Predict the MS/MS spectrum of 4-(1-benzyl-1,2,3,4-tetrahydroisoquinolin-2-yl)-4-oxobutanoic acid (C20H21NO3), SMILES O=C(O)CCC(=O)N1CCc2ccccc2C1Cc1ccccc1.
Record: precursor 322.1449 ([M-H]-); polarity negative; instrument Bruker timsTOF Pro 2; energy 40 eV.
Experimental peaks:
strong (>30%): 98.0249 [C4H4NO2-] 99.0094 [C4H3O3-]
medium (5-30%): 70.0309 [C3H4NO-] 77.0399 [C6H5-] 91.0556 [C7H7-] 115.0552 [C9H7-] 116.0359 [C4H6NO3-] 191.0858 [C15H11-] 193.1009 [C15H13-]
